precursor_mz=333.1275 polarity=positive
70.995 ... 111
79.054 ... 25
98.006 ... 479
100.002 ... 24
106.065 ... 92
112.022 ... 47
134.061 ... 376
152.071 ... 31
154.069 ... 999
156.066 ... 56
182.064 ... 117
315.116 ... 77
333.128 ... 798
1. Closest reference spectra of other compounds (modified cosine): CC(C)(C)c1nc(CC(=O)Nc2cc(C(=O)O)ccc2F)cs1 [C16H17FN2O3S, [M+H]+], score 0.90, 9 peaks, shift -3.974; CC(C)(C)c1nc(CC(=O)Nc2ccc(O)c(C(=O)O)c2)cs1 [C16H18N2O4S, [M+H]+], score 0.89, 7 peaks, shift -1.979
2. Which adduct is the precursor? [M+H]+
3. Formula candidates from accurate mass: C25H16O (+0.3 ppm), C12H15F3N6O2 (-1.9 ppm), C17H20N2O3S (+2.3 ppm), C15H22FO5P (+4.0 ppm), C11H21N6O2PS (+5.4 ppm); 74 CHNOPSFCl formulas within 10 ppm
4. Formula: C17H20N2O3S
5. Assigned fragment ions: 154.069 C8H12NS+; 134.061 C8H8NO+; 98.006 C4H4NS+
6. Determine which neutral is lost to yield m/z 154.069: C9H9NO3
7. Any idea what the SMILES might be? Cc1ccc(C(=O)O)cc1NC(=O)Cc1csc(C(C)(C)C)n1
8. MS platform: Bruker timsTOF Pro 2
9. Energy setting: stepped 20/40/60 eV
10. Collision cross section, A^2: 182.6
